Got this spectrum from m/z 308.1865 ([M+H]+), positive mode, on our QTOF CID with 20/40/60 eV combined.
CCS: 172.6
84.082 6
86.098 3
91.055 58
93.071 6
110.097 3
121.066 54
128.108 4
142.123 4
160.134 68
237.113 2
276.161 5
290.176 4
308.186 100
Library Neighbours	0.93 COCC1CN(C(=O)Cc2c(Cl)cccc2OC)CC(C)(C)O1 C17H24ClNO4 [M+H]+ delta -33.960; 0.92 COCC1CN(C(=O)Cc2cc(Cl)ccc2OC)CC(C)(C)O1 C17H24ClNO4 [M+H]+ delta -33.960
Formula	C17H25NO4
Smiles	COCC1CN(C(=O)Cc2ccccc2OC)CC(C)(C)O1
Name	1-[6-(methoxymethyl)-2,2-dimethylmorpholin-4-yl]-2-(2-methoxyphenyl)ethan-1-one
